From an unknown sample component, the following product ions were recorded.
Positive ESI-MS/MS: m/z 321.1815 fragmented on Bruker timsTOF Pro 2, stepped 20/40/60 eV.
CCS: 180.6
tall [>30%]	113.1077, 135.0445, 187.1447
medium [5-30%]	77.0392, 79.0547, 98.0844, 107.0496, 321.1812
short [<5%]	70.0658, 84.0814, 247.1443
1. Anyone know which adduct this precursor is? [M+H]+
2. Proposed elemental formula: C17H24N2O4
3. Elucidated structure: COC(=O)CCN1CCN(C(=O)c2cccc(C)c2O)C(C)C1
4. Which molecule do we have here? methyl 3-[4-(2-hydroxy-3-methylbenzoyl)-3-methylpiperazin-1-yl]propanoate
